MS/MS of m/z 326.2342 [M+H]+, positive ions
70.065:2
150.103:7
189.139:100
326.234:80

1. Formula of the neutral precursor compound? C19H27N5
2. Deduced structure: C1CN(c2ccccc2C)CCN1CCc1nnc2n1CCCC2
3. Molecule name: Dapiprazole
4. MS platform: Orbitrap ID-X
5. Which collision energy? 20% (normalized)
